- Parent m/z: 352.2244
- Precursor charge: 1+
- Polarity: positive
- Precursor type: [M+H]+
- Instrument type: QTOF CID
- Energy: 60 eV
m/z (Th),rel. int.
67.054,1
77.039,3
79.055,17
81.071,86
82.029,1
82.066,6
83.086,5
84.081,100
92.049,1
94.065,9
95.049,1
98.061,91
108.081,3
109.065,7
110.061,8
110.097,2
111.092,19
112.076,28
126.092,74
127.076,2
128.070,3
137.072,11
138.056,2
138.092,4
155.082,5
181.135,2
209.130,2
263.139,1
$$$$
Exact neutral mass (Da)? 351.2158
What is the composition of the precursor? C18H30N3O4+
What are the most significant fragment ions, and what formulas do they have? 98.061 C5H8NO+; 84.081 C5H10N+; 81.071 C6H9+
Composition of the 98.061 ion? C5H8NO+
Interpret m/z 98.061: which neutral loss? C13H22N2O3
Which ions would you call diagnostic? 84.081 = tetrahydropyridinium (piperidine type)
Give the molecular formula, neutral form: C18H29N3O4
Calculate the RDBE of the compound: 6
functional_groups: carboxylic acid; amide; urea; piperidine; pyrrolidine
Propose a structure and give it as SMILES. O=C(O)C1CCC(NC(=O)C2CCCN(C(=O)N3CCCC3)C2)CC1
